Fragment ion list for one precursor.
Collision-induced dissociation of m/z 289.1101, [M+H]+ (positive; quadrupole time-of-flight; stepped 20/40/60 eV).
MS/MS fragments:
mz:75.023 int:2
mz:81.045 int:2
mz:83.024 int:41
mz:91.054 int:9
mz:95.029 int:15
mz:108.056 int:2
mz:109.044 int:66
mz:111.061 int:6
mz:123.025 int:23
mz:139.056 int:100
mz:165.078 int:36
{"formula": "C14H13FN4O2", "smiles": "COC(c1ccc(F)cc1)c1noc(-c2ccnn2C)n1", "name": "3-[(4-fluorophenyl)(methoxy)methyl]-5-(1-methyl-1H-pyrazol-5-yl)-1,2,4-oxadiazole"}
